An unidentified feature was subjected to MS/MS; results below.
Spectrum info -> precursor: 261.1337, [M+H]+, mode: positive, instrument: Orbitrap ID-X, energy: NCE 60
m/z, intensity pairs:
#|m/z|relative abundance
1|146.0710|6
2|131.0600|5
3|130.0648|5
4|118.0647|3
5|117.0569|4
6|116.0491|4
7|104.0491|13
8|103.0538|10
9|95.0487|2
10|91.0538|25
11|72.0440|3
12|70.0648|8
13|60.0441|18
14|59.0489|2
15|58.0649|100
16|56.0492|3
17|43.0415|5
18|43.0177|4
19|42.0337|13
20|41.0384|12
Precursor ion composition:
C13H17N4O2+
Assign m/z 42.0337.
C2H4N+
What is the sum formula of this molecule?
C13H16N4O2
In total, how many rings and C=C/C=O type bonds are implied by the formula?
8
What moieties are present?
amide, alcohol, benzene ring
Canonical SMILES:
CC(O)CNC(=O)Cn1cc(-c2ccccc2)nn1
